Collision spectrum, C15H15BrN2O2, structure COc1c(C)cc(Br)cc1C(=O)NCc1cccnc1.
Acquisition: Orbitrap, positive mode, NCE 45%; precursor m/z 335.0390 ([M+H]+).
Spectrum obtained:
92.049 84
107.060 518
108.068 215
168.965 20
226.971 999
229.958 30
320.016 66
335.039 35
